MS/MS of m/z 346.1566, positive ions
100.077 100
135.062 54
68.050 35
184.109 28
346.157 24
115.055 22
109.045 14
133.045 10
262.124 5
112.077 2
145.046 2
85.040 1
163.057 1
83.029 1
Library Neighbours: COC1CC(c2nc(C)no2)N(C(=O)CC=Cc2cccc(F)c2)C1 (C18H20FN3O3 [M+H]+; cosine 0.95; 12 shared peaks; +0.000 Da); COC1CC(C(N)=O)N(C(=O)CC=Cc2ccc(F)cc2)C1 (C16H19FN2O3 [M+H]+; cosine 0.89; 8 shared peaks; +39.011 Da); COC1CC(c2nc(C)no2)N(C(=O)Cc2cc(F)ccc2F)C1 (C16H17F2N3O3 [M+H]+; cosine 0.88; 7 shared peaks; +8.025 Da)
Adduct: [M+H-CH3OH]+
Neutral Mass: 377.1739
Formula: C22H23N3O3
Groups: amide; methoxy; tertiary amine; benzene ring; pyridine; piperazine
Smiles: COc1ccc2nc(O)c(C(=O)N3CCN(Cc4ccccc4)CC3)cc2c1
Name: 3-(4-benzylpiperazine-1-carbonyl)-6-methoxyquinolin-2-ol
Instrument: Bruker timsTOF Pro 2
Collision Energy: 20/40/60 eV combined
Ccs: 196.6
